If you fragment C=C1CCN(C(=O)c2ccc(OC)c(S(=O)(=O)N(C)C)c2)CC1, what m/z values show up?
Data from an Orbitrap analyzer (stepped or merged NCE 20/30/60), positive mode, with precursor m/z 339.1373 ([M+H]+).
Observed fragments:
peak_mz <- c(95.0493, 105.0337, 133.0287, 151.0394, 172.1127, 199.0065, 242.0484, 339.1370)
intensity <- c(16, 28, 17, 13, 12, 9, 100, 69)
label <- c("C6H7O+", "C7H5O+", "C8H5O2+", NA, "C12H14N+", "C8H7O4S+", "C10H12NO4S+", "C16H23N2O4S+")
